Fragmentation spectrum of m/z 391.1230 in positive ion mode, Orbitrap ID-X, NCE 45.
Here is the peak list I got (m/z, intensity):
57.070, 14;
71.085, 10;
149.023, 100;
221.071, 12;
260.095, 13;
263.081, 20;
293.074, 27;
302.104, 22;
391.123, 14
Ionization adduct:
[M+H]+
What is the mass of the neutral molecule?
390.1150
Molecular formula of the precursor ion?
C21H19N4O2S+
Major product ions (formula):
263.081 C16H11N2O2+; 221.071 C14H9N2O+
Composition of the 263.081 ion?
C16H11N2O2+
Which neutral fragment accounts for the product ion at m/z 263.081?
C5H8N2S
Provide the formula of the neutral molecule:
C21H18N4O2S
Total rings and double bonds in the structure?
15
What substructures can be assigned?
ketone, aniline nitrogen, benzene ring, thiazole, pyrimidine
Structure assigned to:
3-(4-acetylphenyl)-2-[4-methyl-2-(methylamino)-1,3-thiazol-5-yl]-4(3H)-quinazolinone
Structural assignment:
CNc1nc(C)c(-c2nc3ccccc3c(=O)n2-c2ccc(C(C)=O)cc2)s1
